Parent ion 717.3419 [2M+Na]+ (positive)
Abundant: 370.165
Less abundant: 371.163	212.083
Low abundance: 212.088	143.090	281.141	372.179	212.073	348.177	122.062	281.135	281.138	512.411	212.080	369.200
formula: C20H21N5O
smiles: [nH]1cccc1C1CCCN1C(=O)c1ccc(-c2nc(C3CC3)n[nH]2)cc1
instrument: Bruker timsTOF Pro 2
collision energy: 40 eV
ccs: 276.0
